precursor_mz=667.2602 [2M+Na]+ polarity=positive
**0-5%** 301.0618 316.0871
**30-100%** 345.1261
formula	C16H22N2O3S
precursor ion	C32H44N4NaO6S2+
fragments	301.0618 C13H14N2NaO3S+
rdbe	7
name	1-(3-tert-butyl-4-ethoxybenzenesulfonyl)-3-methyl-1H-pyrazole
smiles	CCOc1ccc(S(=O)(=O)n2ccc(C)n2)cc1C(C)(C)C
instrument	Bruker timsTOF Pro 2
collision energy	60 eV
ccs	257.6
